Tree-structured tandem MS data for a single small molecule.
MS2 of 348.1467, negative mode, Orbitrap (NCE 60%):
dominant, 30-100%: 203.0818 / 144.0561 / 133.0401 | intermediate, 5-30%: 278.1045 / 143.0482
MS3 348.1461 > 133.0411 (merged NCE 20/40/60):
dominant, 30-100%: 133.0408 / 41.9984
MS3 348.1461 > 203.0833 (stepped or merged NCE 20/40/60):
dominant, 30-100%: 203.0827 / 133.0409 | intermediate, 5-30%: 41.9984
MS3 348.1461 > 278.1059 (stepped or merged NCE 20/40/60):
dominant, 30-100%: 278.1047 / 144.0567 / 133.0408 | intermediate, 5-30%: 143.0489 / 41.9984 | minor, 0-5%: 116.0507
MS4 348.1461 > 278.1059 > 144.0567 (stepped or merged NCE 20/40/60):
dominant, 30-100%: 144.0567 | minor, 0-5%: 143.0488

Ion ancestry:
C19H18N5O2- -(C12H13N3O)-> C7H5N2O-
C19H18N5O2- -(C8H7N3)-> C11H11N2O2-
C19H18N5O2- -(C4H6O)-> C15H12N5O- -(C7H6N2O)-> C8H6N3-
1. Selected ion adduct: [M-H]-
2. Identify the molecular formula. C19H19N5O2
3. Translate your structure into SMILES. CC(C)C(=O)Nc1cccc(NC(=O)c2cccc(-c3ncn[nH]3)c2)c1
